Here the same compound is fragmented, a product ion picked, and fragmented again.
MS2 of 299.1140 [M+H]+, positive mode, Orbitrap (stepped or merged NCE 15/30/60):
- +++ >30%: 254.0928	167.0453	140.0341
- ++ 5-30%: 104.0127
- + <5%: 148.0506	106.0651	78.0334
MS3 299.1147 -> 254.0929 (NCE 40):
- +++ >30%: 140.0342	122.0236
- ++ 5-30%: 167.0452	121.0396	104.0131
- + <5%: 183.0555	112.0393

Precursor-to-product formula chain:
C15H15N4O3+ -(CH3NO)-> C14H12N3O2+
1. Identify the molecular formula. C15H14N4O3
2. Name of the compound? N2-[carbamoyl(phenyl)methyl]pyridine-2,6-dicarboxamide
3. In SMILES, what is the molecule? NC(=O)c1cccc(C(=O)NC(C(N)=O)c2ccccc2)n1
